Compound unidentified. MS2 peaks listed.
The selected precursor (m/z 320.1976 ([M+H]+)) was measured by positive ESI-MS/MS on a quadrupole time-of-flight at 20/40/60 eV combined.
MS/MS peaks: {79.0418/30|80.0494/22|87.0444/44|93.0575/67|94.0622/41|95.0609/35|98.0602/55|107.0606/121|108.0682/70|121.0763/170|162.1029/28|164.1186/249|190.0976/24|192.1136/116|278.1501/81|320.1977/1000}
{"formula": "C17H25N3O3", "smiles": "CC(C)OC1(C(=O)N2CCN(c3ccncc3)CC2)CCOC1", "name": "1-[3-(propan-2-yloxy)oxolane-3-carbonyl]-4-(pyridin-4-yl)piperazine"}
